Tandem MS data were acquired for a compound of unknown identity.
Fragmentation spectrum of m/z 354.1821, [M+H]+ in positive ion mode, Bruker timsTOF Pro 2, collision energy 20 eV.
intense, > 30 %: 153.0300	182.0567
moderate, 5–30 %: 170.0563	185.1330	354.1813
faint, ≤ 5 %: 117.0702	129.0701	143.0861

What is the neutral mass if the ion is [M+H]+? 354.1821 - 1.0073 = 353.1748 Da.
45 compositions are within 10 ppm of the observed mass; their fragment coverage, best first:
C17H24FN3O4 -0.7 ppm, 100%
C20H23N3O3 +2.5 ppm, 100%
C18H25F2N3S +3.1 ppm, 100%
Equal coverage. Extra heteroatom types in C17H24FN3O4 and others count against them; C20H23N3O3 stands (+2.5 ppm, RDBE 11).
Assigned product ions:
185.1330 C14H17+, loss of C6H7N3O3
182.0567 C7H8N3O3+, loss of C13H16
170.0563 C6H8N3O3+, loss of C14H16
153.0300 C6H5N2O3+, loss of C14H19N
117.0702 C9H9+, loss of C11H15N3O3
The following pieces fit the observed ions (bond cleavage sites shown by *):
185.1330 *CC1(C(*)c2ccccc2)CCCCC1
182.0567 *CN(*)C(=O)c1c[nH]c(=O)n(C)c1=O
170.0563 *N(*)C(=O)c1c[nH]c(=O)n(C)c1=O
153.0300 *C(=O)c1c[nH]c(=O)n(C)c1=O
Structure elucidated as Cn1c(=O)[nH]cc(C(=O)N2CC3(CCCCC3)C2c2ccccc2)c1=O; its formula is C20H23N3O3.
